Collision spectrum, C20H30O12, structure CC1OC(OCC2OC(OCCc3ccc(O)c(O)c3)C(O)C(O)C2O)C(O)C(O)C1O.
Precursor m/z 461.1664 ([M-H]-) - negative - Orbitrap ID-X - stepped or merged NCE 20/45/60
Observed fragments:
461.167 100
135.044 88 C8H7O2-
59.013 77 C2H3O2-
101.024 48 C4H5O3-
73.029 48 C3H5O2-
143.034 48 C6H7O4-
205.071 47 C8H13O6-
115.039 34 C5H7O3-
131.034 32 C5H7O4-
71.013 28 C3H3O2-
87.008 20 C3H3O3-
89.024 20 C3H5O3-
87.044 15 C4H7O2-
103.039 14 C4H7O3-
85.029 14 C4H5O2-
163.060 11 C6H11O5-
